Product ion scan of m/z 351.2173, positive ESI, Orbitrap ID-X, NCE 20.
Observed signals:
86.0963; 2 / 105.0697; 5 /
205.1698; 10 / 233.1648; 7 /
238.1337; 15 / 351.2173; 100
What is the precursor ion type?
[M+H]+
State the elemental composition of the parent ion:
C21H27N4O+
Single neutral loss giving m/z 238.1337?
C6H11NO
What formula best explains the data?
C21H26N4O
SMILES:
c1ccc2ncn(Cc3cccc(CNC(=O)C(N)C(C)(C)C)c3)c2c1
